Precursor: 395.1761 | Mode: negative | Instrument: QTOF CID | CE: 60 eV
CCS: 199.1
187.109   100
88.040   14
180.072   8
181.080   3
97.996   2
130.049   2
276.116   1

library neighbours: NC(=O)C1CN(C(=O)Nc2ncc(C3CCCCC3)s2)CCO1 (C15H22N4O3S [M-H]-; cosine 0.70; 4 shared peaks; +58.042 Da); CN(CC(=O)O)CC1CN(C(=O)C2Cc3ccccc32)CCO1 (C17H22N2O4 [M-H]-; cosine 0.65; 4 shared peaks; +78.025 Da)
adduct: [M-H]-
formula: C18H28N4O4S
precursor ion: C18H27N4O4S-
fragments: 187.109 C8H15N2O3-; 180.072 C9H12N2S-; 88.040 C3H6NO2-
smiles: CN(CC(=O)O)CC1CN(C(=O)Nc2ncc(C3CCCCC3)s2)CCO1
